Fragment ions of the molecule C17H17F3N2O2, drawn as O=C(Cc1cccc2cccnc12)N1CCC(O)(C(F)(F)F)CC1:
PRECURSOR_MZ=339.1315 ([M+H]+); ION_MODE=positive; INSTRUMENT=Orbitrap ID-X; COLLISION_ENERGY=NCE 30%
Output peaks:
170.060 100
160.075 10
142.065 6
